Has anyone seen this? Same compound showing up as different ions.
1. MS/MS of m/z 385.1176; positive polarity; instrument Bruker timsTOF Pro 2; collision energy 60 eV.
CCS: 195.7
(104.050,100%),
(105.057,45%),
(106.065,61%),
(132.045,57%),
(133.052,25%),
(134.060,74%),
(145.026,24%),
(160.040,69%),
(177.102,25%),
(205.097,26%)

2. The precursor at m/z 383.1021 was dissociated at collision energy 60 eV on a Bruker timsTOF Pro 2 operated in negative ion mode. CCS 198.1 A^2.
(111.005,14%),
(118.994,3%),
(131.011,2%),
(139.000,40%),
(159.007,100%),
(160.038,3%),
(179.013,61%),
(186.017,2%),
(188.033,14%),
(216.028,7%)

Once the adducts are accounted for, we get 384.1103 from 385.1176 as [M+H]+; 384.1094 from 383.1021 as [M-H]-.
FORMULA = C18H16F4N2O3
FRAGMENTS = from the [M+H]+ precursor, 160.040 C9H6NO2+; 134.060 C8H8NO+; 132.045 C8H6NO+; 106.065 C7H8N+; 104.050 C7H6N+
SMILES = CCNC(=O)c1cccc(NC(=O)COc2ccc(C(F)(F)F)cc2F)c1
